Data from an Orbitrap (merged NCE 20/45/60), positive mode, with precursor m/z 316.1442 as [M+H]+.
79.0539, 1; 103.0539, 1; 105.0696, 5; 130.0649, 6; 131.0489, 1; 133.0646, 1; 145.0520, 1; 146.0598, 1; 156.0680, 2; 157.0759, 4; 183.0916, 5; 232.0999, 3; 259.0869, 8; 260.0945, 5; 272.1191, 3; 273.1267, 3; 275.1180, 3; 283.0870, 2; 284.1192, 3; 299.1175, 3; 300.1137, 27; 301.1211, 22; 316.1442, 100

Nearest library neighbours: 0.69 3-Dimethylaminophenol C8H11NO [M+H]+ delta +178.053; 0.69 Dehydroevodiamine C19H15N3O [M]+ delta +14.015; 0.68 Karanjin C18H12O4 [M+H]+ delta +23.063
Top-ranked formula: C20H17N3O
Degrees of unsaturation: 14
Candidate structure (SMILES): c1ccc(OC)c(-c2ccnc3c(-c4ccccc4)c(C)nn23)c1
